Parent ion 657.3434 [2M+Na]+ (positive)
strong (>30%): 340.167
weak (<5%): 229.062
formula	C14H27N3O3S
instrument	Bruker timsTOF Pro 2
collision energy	stepped 20/40/60 eV
ccs	250.4
